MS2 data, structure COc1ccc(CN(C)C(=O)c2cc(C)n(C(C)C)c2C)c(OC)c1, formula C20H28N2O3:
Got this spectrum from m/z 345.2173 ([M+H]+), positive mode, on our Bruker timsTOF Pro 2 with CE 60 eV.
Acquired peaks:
65.0386:3.8
77.0386:28.1
78.0460:13.7
91.0547:61.7
94.0657:4.8
106.0417:8.9
121.0654:100.0
122.0610:57.7
151.0760:18.2
164.1074:6.8
Collision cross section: 187.8
